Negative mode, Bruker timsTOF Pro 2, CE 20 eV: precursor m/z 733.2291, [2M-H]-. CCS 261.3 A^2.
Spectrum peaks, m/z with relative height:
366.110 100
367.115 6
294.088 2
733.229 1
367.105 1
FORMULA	C18H22ClNO5
FRAGMENTS	366.110 C18H21ClNO5-
GROUPS	carboxylic acid; amide; benzene ring; aryl chloride
SMILES	O=C(O)CCN(C(=O)C1COc2ccc(Cl)cc2C1)C1CCOCC1
NAME	3-[1-(6-chloro-3,4-dihydro-2H-1-benzopyran-3-yl)-N-(oxan-4-yl)formamido]propanoic acid
